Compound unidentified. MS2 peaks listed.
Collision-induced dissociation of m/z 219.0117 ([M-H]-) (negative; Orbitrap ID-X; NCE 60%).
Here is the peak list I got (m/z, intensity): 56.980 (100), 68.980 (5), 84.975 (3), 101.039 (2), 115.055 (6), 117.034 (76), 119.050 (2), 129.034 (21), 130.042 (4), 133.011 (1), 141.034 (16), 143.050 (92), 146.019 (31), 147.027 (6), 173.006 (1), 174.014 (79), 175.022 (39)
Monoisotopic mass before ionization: 220.0194. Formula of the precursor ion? C11H7O3S-. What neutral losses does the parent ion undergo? CO2 (carbon dioxide) to 175.022. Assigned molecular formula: C11H8O3S. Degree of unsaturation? 8. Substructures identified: carboxylic acid, phenol, benzene ring, thiophene. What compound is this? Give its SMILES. O=C(O)c1ccc(-c2ccc(O)cc2)s1. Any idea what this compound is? 5-(4-Hydroxyphenyl)thiophene-2-carboxylic Acid.
